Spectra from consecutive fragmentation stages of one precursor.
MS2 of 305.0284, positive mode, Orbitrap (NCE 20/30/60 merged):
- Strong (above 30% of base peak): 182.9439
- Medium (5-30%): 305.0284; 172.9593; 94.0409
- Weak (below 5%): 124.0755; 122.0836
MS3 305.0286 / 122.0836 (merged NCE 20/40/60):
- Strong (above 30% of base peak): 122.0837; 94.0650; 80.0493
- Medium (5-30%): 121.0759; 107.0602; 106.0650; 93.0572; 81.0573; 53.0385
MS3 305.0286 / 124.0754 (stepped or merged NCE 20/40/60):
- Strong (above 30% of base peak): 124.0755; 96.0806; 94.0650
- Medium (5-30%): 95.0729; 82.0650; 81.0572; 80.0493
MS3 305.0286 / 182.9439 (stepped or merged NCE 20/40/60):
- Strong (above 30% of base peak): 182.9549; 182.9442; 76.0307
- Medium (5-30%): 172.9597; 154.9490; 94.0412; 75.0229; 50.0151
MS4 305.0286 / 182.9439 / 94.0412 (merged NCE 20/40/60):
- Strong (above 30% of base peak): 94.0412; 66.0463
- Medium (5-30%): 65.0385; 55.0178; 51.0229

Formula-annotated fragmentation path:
C14H14BrN2O+, minus C7H4BrO gives C7H10N2+
C14H14BrN2O+, minus C7H4BrN gives C7H10NO+
C14H14BrN2O+, minus C7H10N2 gives C7H4BrO+
What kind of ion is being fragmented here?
[M+H-H2O]+
What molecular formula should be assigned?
C14H15BrN2O2
Please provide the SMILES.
Cn1cccc1C(O)CNC(=O)c1ccccc1Br
